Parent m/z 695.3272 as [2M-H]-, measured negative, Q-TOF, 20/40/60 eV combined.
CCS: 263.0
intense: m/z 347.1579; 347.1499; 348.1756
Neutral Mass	348.1661
Formula	C16H23F3N2O3
Smiles	CC1(C(=O)N2CCC(C3OCCC3NC(=O)C(F)(F)F)CC2)CC1
